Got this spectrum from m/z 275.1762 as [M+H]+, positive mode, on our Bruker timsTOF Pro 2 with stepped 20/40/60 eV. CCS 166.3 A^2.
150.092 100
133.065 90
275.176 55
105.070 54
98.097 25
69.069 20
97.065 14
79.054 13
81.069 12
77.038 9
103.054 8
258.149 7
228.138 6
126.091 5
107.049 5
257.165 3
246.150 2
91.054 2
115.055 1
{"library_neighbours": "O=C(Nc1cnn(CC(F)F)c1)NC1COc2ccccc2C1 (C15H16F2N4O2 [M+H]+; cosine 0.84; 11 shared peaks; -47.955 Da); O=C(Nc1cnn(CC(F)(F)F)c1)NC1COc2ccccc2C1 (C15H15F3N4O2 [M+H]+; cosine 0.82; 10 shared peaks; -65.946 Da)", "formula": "C16H22N2O2", "precursor_ion": "C16H23N2O2+", "smiles": "NCC1(C(=O)NC2COc3ccccc3C2)CCCC1"}
